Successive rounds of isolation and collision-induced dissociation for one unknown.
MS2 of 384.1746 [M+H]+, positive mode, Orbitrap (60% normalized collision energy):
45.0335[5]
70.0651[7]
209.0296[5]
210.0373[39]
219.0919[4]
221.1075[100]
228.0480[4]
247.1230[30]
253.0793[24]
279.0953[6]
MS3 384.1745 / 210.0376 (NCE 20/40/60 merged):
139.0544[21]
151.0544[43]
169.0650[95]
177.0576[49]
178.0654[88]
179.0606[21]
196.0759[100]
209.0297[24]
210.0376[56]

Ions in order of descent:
C21H26N3O2S+, minus C8H18N2O2 gives C13H8NS+
Question: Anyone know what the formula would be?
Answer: C21H25N3O2S
Question: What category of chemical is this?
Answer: Dibenzothiazepines
Question: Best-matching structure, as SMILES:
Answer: OCCOCCN1CCN(C2=Nc3ccccc3Sc3ccccc32)CC1
Question: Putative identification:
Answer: quetiapine
